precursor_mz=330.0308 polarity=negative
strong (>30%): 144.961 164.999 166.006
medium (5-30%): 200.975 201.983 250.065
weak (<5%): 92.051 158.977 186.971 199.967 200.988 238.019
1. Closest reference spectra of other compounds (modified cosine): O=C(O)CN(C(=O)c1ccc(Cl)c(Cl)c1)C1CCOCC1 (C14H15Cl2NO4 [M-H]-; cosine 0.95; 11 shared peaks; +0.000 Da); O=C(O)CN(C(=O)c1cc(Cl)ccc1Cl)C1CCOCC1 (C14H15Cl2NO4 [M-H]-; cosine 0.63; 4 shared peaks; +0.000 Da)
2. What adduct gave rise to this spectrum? [M-H]-
3. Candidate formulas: C6H14F4N3O4PS (+0.6 ppm), C14H15Cl2NO4 (+0.8 ppm), C8H15ClF4NO4P (+5.3 ppm), C11H8F3N5O2S (+9.1 ppm), C7H13F4NO7S (+9.6 ppm); 89 CHNOPSFCl formulas within 10 ppm
4. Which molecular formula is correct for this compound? C14H15Cl2NO4
5. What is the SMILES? C(C(=O)O)N(C(=O)c1cc(Cl)cc(Cl)c1)C1CCOCC1
6. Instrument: Bruker timsTOF Pro 2
7. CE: 40 eV
8. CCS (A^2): 176.3
